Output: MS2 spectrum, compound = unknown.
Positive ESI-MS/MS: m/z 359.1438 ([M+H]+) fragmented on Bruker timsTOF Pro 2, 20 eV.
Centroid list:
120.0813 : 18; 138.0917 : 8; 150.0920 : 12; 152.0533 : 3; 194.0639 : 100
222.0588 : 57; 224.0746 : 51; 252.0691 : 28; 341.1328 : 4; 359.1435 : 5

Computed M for [M+H]+: 359.1438 - 1.0073 = 358.1365
My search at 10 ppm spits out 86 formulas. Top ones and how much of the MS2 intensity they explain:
C16H23FN2O4S +0.7 ppm, 98%
C9H23FN8O2S2 -1.2 ppm, 77%
C17H16F2N6O +3.2 ppm, 63%
C10H24FN6O3PS +3.6 ppm, 54%
C19H22N2O3S +3.9 ppm, 100%
Formula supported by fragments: C19H22N2O3S, +3.9 ppm, RDBE 10.
Explained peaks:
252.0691 C12H14NO3S+, loss of C7H9N
224.0746 C11H14NO2S+, loss of C8H9NO
222.0588 C11H12NO2S+, loss of C8H11NO
194.0639 C10H12NOS+, loss of C9H11NO2
150.0920 C9H12NO+, loss of C10H11NO2S
138.0917 C8H12NO+, loss of C11H11NO2S
120.0813 C8H10N+, loss of C11H13NO3S
Bond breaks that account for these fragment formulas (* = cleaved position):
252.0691 *C(=O)CSCC(=O)Nc1cc(C)ccc1OC
224.0746 *CSCC(=O)Nc1cc(C)ccc1OC
222.0588 *C(=O)CSCC(=O)Nc1ccc(C)cc1
194.0639 *CSCC(=O)Nc1ccc(C)cc1
These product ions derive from COc1ccc(C)cc1NC(=O)CSCC(=O)Nc1ccc(C)cc1, molecular formula C19H22N2O3S.
